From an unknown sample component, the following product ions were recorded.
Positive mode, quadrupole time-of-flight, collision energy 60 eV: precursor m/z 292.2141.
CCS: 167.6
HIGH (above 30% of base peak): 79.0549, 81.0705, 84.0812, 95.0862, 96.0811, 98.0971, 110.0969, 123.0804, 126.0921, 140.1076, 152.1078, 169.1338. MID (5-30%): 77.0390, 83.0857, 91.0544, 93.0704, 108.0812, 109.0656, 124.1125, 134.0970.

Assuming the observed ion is [M+H]+, M is 292.2141 - 1.0073 = 291.2068 Da.
At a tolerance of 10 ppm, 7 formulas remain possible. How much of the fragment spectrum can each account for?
C12H26FN5O2 -0.8 ppm, 71%
C13H30N3O2P -2.5 ppm, 71%
C15H25N5O +3.1 ppm, 100%
The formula C15H25N5O best accounts for the observed fragments, at +3.1 ppm and RDBE 6.
Main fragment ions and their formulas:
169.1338 C9H17N2O+, loss of C6H9N3
123.0804 C8H11O+, loss of C7H15N5
110.0969 C7H12N+, loss of C8H14N4O
96.0811 C6H10N+, loss of C9H16N4O
95.0862 C7H11+, loss of C8H15N5O
84.0812 C5H10N+, loss of C10H16N4O; tetrahydropyridinium (piperidine type)
81.0705 C6H9+, loss of C9H17N5O
Fragment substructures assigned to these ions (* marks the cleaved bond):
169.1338 *CN1CCCC(CCC(N)=O)C1
84.0812 *C1CCCN(*)C1
Everything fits C1CCCc2nnc(CN3CCCC(CCC(N)=O)C3)n21, a C15H25N5O molecule.
Isomers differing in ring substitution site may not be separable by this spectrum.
